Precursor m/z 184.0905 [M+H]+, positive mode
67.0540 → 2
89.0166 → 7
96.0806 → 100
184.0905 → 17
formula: C8H13N3S
fragments: 96.0806 C6H10N+, 89.0166 C2H5N2S+
rdbe: 4
smiles: C#CC(C)(C)N1CNC(=S)NC1
instrument: Orbitrap ID-X
collision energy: NCE 15%
